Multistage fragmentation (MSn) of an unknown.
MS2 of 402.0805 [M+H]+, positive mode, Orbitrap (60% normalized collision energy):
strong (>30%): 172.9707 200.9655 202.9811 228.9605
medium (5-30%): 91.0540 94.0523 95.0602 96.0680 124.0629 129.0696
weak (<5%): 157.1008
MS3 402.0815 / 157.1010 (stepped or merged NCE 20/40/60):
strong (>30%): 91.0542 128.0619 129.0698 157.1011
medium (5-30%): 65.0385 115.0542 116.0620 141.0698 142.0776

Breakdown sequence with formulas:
C19H21BrN3O2+, minus C7H8BrN3O2 gives C12H13+
State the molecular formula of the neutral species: C19H20BrN3O2. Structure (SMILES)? Cn1cc(Br)cc(NC(=O)N2CC3(CCC3)C2c2ccccc2)c1=O.
